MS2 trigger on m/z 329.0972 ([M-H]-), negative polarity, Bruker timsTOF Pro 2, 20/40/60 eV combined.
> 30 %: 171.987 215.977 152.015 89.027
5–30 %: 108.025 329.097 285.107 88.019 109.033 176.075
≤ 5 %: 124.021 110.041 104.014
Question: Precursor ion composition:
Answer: C14H18FN2O4S-
Question: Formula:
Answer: C14H19FN2O4S
Question: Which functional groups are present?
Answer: carboxylic acid; aniline nitrogen; sulfonamide; benzene ring; aryl fluoride
Question: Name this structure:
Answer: 5-{[cyclohexyl(methyl)sulfamoyl]amino}-2-fluorobenzoic acid
Question: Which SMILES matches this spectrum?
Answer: c1c(NS(=O)(=O)N(C)C2CCCCC2)ccc(F)c1C(=O)O
